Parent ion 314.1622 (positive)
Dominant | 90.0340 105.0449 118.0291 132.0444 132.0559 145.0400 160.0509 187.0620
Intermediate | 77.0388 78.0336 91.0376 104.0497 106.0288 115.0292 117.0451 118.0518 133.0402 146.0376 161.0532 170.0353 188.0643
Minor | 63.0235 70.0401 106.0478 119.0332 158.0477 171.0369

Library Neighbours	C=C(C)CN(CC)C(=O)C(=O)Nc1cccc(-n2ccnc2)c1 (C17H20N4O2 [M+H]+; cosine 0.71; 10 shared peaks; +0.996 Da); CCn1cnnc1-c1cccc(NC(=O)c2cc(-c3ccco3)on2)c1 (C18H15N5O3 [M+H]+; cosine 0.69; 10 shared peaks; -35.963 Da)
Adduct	[M+H]+
Formula	C16H19N5O2
Precursor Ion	C16H20N5O2+
Fragments	187.0620 C9H7N4O+, 105.0449 C6H5N2+, 90.0340 C6H4N+
Smiles	n1cncn1-c1ccc(NC(=O)C(=O)N(CC)CC(=C)C)cc1
Instrument	Bruker timsTOF Pro 2
Collision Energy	60 eV
Ccs	190.0
